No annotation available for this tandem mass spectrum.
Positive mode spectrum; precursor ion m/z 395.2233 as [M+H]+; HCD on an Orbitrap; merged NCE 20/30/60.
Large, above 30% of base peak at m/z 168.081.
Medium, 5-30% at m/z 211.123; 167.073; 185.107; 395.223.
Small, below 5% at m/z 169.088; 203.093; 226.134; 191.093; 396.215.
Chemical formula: C26H26N4. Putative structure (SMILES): c1ccc(-c2ccc(CNCCNCc3ccc(-c4ccccn4)cc3)cc2)nc1.
